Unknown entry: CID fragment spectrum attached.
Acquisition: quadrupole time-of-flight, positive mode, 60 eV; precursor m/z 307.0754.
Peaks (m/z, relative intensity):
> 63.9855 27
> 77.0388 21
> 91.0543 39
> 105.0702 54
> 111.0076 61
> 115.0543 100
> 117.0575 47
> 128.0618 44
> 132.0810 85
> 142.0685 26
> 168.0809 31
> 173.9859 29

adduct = [M+H]+
neutral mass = 306.0674
fragments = 132.0810 C9H10N+; 115.0543 C9H7+; 105.0702 C8H9+
formula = C14H14N2O4S
smiles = NS(=O)(=O)c1ccc(C(=O)N2CCc3ccccc3C2)o1
